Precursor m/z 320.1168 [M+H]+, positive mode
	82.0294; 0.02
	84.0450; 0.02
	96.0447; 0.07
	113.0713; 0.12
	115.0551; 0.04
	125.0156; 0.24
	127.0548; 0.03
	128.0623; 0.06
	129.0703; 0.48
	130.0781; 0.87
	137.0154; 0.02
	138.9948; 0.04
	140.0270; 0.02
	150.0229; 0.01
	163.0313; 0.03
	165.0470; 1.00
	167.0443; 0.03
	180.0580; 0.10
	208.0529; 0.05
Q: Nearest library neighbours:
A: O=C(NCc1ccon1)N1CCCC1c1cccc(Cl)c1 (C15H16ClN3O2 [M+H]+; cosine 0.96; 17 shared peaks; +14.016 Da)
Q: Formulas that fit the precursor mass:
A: C13H21NO6S (+1.8 ppm), C16H18ClN3O2 (+2.4 ppm), C11H18FN5O3S (-6.0 ppm), C13H22ClN3O2S (-8.2 ppm); 54 CHNOPSFCl formulas within 10 ppm
Q: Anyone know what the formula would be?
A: C16H18ClN3O2
Q: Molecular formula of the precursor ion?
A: C16H19ClN3O2+
Q: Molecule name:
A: 2-(3-chlorophenyl)-N-[(5-methyl-1,2-oxazol-3-yl)methyl]pyrrolidine-1-carboxamide
Q: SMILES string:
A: Cc1cc(CNC(=O)N2CCCC2c2cccc(Cl)c2)no1
Q: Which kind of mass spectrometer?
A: Bruker timsTOF Pro 2
Q: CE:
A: 40 eV
Q: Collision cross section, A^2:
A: 172.4
